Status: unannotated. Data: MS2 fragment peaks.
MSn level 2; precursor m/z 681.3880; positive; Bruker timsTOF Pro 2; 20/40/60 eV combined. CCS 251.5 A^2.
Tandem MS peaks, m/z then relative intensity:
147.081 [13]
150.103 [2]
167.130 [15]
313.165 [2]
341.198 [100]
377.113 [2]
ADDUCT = [2M+H]+
FORMULA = C19H24N4O2
NAME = N-[(5-cyclobutyl-4-methyl-4H-1,2,4-triazol-3-yl)methyl]-2-phenyloxolane-2-carboxamide
SMILES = O=C(NCc1nnc(C2CCC2)n1C)C1(c2ccccc2)CCCO1
